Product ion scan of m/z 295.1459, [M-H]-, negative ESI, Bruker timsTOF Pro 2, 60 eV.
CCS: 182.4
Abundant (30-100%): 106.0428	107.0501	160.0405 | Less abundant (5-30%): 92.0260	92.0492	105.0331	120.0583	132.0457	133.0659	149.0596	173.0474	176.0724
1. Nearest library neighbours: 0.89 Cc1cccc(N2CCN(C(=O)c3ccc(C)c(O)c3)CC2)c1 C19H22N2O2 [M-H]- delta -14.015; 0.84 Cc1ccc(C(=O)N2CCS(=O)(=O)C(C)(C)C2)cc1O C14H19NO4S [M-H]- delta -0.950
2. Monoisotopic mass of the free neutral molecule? 296.1525
3. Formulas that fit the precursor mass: C18H20N2O2 (+2.4 ppm), C17H25ClO2 (-3.8 ppm), C15H24ClF3 (+4.4 ppm); 24 CHNOPSFCl formulas within 10 ppm
4. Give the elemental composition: C18H20N2O2
5. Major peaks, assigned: 160.0405 C9H6NO2-, 132.0457 C8H6NO-, 120.0583 C8H8O-, 107.0501 C7H7O-, 106.0428 C7H6O-
6. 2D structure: Cc1cc(O)cc(C(=O)N2CCN(c3ccccc3)CC2)c1
